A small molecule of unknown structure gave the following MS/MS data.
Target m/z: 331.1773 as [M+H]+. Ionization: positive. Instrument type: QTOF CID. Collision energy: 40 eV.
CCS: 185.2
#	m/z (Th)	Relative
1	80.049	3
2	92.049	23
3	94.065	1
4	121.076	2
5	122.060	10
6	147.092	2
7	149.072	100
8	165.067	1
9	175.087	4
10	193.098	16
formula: C17H22N4O3
name: rac-(5R,7S)-N-[(3-methoxypyridin-2-yl)methyl]-2,5,7-trimethyl-2H,4H,5H,7H-pyrano[3,4-c]pyrazole-3-carboxamide
smiles: COc1cccnc1CNC(=O)c1c2c(nn1C)C(C)OC(C)C2
